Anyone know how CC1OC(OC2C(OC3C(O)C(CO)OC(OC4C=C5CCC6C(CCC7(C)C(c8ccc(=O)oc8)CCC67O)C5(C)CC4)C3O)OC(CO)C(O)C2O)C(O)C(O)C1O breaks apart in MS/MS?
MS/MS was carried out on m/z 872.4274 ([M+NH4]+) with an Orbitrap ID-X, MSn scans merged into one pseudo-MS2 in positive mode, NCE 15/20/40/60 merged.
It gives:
mz:81.070 ab:19 [C6H9+], mz:83.049 ab:17 [C5H7O+], mz:85.028 ab:13 [C4H5O2+], mz:175.148 ab:12 [C13H19+], mz:273.097 ab:21 [C12H17O7+], mz:309.118 ab:24 [C12H21O9+], mz:349.217 ab:13 [C24H29O2+], mz:367.227 ab:100 [C24H31O3+]
